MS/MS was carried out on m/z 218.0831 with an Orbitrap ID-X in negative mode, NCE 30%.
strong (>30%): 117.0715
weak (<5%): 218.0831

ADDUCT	[M-H]-
CANDIDATE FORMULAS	C9H14FNO4 (-1.4 ppm), C12H13NO3 (+3.8 ppm), C10H15F2NS (+4.8 ppm)
FORMULA	C12H13NO3
SMILES	CN1C(=O)CC(C(=O)O)C1c1ccccc1
